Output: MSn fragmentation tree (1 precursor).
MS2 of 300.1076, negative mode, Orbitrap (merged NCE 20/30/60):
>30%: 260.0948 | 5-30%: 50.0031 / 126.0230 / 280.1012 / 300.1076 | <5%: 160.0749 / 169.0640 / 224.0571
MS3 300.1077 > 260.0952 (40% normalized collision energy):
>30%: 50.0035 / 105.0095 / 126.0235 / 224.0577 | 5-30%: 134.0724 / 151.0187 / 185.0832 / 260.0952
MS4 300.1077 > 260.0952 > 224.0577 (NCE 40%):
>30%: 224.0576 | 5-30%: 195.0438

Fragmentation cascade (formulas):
C12H13F3N5O- -(F2H2)-> C12H11FN5O- -(CH5F)-> C11H6N5O-
ADDUCT: [M-H]-
FORMULA: C12H14F3N5O
SMILES: Cc1nn(C)c(C)c1-c1cc(C(=O)NCC(F)(F)F)[nH]n1
